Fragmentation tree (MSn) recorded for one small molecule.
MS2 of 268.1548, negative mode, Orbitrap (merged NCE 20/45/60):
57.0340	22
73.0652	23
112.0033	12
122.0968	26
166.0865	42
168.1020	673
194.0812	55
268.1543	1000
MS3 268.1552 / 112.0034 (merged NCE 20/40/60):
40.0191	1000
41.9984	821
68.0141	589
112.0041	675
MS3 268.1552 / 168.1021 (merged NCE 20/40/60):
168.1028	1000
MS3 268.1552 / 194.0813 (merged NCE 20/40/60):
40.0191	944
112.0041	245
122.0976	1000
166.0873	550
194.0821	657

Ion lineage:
C14H22NO4-, minus C10H20O gives C4H2NO3-
C14H22NO4-, minus C5H8O2 gives C9H14NO2-
C14H22NO4-, minus C4H10O gives C10H12NO3-
Adduct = [M-H]-
Formula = C14H23NO4
Name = Boc-L-Octahydroindole-2-carboxylic acid
Smiles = CC(C)(C)OC(=O)N1C(C(=O)O)CC2CCCCC21
